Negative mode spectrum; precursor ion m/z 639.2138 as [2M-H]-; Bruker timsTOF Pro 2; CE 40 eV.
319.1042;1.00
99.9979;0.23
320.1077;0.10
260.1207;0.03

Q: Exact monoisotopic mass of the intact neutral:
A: 320.1107
Q: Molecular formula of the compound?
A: C15H17FN4OS
Q: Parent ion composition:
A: C30H33F2N8O2S2-
Q: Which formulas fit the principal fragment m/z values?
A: 99.9979 C2H2N3S-
Q: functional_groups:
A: urea; benzene ring; aryl fluoride
Q: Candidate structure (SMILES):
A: c1cc(F)ccc1C1(CNC(=O)Nc2nncs2)CCCC1
